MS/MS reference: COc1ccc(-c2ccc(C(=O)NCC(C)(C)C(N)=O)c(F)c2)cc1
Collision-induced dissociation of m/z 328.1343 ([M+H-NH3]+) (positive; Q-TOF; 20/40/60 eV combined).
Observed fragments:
-----
m/z 157.045 I 0.05 <C11H6F+>,
m/z 158.053 I 0.20 <C11H7F+>,
m/z 170.053 I 0.09 <C12H7F+>,
m/z 186.048 I 0.21 <C12H7FO+>,
m/z 201.072 I 0.11 <C13H10FO+>,
m/z 214.043 I 0.04 <C13H7FO2+>,
m/z 229.067 I 1.00 <C14H10FO2+>,
m/z 300.140 I 0.14 <C18H19FNO2+>,
m/z 328.135 I 0.08 <C19H19FNO3+>
-----
Collision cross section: 178.8
